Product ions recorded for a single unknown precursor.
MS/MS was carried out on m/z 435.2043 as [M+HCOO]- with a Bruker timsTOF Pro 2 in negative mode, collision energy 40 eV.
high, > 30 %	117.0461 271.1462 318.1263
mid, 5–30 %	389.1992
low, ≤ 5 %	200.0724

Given [M+HCOO]-, one obtains M = 435.2043 - 44.9982 = 390.2061 Da.
Of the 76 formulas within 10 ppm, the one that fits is C23H26N4O2 (+1.3 ppm, RDBE 13).
Can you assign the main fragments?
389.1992 C23H25N4O2-, loss of formic acid from the adduct (CH2O2)
318.1263 C19H16N3O2-, loss of C5H11NO2
271.1462 C16H19N2O2-, loss of C8H8N2O2
200.0724 C12H10NO2-, loss of C12H17N3O2
117.0461 C7H5N2-, loss of C17H22N2O4
Structural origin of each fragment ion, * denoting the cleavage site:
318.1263 *C(=O)CC(*)C(=O)NCc1ccc(Cn2cnc3ccccc32)cc1
271.1462 *Cc1ccc(CNC(=O)C2CC(=O)N(C(C)C)C2)cc1
117.0461 *n1cnc2ccccc21
We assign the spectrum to N-({4-[(1H-1,3-benzodiazol-1-yl)methyl]phenyl}methyl)-5-oxo-1-(propan-2-yl)pyrrolidine-3-carboxamide, formula C23H26N4O2, SMILES CC(C)N1CC(C(=O)NCc2ccc(Cn3cnc4ccccc43)cc2)CC1=O.
